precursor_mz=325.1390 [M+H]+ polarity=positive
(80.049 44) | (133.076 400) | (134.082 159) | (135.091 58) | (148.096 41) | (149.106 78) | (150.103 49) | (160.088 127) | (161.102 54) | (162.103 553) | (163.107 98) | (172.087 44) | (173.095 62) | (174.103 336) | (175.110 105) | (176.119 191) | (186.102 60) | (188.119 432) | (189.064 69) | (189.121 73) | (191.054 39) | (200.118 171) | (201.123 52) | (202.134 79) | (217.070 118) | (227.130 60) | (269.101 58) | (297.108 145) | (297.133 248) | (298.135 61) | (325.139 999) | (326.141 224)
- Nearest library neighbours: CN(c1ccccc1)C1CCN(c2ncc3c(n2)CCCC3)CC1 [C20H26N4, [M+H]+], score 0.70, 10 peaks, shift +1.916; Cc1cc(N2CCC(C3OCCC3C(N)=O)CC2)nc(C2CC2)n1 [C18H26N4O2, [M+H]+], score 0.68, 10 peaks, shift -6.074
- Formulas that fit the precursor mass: C14H15F3N6 (+2.1 ppm), C11H16N8O4 (+7.0 ppm), C13H22F6S (-9.0 ppm); 51 CHNOPSFCl formulas within 10 ppm
- Which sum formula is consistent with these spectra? C14H15F3N6
- Which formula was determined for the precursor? C14H16F3N6+
- SMILES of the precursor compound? Cc1cc(N2CCn3c(nnc3C(F)(F)F)C2)nc(C2CC2)n1
- Which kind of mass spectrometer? Bruker timsTOF Pro 2
- Which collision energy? 40 eV
- Collision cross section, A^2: 177.2
